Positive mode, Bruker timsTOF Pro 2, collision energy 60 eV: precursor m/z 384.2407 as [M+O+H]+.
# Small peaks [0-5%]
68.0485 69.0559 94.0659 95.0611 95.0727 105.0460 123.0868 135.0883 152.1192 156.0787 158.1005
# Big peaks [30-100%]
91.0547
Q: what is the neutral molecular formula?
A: C21H29N5O
Q: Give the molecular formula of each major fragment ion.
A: 91.0547 C7H7+
Q: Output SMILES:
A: Cn1cc(C2CCN(C(=O)NCC3CCN(Cc4ccccc4)C3)C2)cn1
Q: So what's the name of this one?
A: N-[(1-benzylpyrrolidin-3-yl)methyl]-3-(1-methyl-1H-pyrazol-4-yl)pyrrolidine-1-carboxamide
